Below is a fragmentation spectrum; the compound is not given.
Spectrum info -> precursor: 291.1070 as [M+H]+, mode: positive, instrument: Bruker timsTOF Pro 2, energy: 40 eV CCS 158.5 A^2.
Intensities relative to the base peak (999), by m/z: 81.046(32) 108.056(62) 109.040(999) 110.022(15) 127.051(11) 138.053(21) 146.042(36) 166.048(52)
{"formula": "C11H13F3N4O2", "smiles": "Cn1cnc(C(=O)NC2CCN(CC(F)(F)F)C2=O)c1"}
